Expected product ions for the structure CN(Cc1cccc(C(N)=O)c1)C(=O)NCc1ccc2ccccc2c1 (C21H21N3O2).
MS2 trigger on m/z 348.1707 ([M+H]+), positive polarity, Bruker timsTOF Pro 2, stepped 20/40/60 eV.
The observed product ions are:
+++ (over 30%):
141.0704 [C11H9+]
++ (5 to 30%):
115.0546; 134.0602 [C8H8NO+]
+ (up to 5%):
119.0496 [C8H7O+]; 331.1434 [C21H19N2O2+]
CCS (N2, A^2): 183.7
